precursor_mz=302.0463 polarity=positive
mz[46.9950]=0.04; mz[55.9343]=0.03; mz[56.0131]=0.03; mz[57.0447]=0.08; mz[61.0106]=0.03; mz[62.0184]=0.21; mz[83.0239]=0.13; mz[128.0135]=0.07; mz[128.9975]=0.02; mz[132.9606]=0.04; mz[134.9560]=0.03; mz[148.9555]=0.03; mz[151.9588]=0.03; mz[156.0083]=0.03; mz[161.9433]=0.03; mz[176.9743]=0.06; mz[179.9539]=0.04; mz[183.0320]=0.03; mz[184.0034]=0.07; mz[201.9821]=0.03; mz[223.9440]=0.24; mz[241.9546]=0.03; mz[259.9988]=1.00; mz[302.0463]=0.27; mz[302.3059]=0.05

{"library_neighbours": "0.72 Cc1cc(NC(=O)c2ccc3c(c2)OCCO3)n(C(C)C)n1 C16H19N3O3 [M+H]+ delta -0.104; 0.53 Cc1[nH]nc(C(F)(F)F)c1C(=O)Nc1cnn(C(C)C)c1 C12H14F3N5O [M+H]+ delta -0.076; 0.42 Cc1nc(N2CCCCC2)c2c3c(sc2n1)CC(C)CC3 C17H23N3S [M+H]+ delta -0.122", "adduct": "[M+H]+", "formula": "C12H13Cl2N3O2", "precursor_ion": "C12H14Cl2N3O2+", "neutral_losses": "C3H6 (propene) to 259.9988", "groups": "benzene ring; aryl chloride", "smiles": "Cc1n[nH]c(=O)n1-c1cc(OC(C)C)c(Cl)cc1Cl", "instrument": "Orbitrap ID-X, MSn scans merged into one pseudo-MS2", "collision_energy": "merged NCE 20/30/40/60"}
